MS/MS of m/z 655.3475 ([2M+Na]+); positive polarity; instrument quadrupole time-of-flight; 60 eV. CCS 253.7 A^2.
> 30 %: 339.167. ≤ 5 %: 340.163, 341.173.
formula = C18H24N2O3
